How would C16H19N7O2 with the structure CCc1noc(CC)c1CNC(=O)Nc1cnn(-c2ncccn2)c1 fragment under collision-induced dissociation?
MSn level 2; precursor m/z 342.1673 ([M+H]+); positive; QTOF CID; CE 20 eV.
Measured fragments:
strong (>30%): 217.0840 [C9H9N6O+] 188.0574 [C8H6N5O+] 126.0920 [C7H12NO+]
medium (5-30%): 342.1684 [C16H20N7O2+] 205.0838 [C8H9N6O+] 138.0917 [C8H12NO+] 110.0603 [C6H8NO+]
